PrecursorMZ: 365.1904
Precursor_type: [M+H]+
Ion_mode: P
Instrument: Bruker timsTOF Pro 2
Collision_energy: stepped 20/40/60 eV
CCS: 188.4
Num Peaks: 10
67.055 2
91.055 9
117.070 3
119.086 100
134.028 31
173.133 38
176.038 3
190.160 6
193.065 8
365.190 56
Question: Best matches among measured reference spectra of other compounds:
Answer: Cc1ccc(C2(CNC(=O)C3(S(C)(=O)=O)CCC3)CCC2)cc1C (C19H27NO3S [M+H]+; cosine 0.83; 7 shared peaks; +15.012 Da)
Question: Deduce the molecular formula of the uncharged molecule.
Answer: C19H28N2O3S
Question: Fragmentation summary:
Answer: 173.133 C13H17+, 134.028 C4H8NO2S+, 119.086 C9H11+
Question: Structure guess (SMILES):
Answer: O=S1(=O)CCCN1CCC(=O)NCC1(c2ccc(C)c(C)c2)CCC1
Question: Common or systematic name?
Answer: N-{[1-(3,4-dimethylphenyl)cyclobutyl]methyl}-3-(1,1-dioxo-1lambda6,2-thiazolidin-2-yl)propanamide
